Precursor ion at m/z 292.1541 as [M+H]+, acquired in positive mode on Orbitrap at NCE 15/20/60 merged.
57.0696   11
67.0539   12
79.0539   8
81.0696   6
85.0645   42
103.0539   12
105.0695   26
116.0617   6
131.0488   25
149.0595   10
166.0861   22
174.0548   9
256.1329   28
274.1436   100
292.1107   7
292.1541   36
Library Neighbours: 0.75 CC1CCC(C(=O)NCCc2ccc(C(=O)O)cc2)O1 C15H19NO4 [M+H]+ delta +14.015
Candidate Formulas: C14H23F2NOS (-0.1 ppm), C16H21NO4 (-0.8 ppm), C10H22N5O3P (+2.7 ppm), C9H21N7O2S (-3.2 ppm); 10 CHNOPSFCl formulas within 5 ppm
Formula: C16H21NO4
Precursor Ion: C16H22NO4+
Fragments: 274.1436 C16H20NO3+; 256.1329 C16H18NO2+; 166.0861 C9H12NO2+; 131.0488 C9H7O+; 105.0695 C8H9+; 103.0539 C8H7+; 85.0645 C5H9O+; 67.0539 C5H7+
Diagnostic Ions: 57.0696 = butyl cation
Rdbe: 7
Smiles: O=C(CC1CCCCO1)NCCc1cccc(C(=O)O)c1
